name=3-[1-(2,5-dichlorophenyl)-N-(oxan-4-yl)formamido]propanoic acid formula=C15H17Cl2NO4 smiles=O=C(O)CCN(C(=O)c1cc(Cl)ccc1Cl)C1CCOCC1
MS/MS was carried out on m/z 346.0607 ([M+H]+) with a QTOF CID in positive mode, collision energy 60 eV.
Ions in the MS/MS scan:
BEGIN PEAKS
(74.017, 3)
(108.986, 5)
(144.961, 77)
(172.957, 100)
(172.967, 17)
END PEAKS
